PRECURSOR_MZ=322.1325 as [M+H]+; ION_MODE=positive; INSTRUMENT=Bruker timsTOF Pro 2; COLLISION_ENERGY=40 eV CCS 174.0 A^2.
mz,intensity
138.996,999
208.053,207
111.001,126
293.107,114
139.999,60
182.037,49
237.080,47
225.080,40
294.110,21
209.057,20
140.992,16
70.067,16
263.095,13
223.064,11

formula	C16H20ClN3O2
smiles	C1NCC1(C)C(=O)N1CCN(C(=O)c2cccc(Cl)c2)CC1
name	1-(3-chlorobenzoyl)-4-(3-methylazetidine-3-carbonyl)piperazine
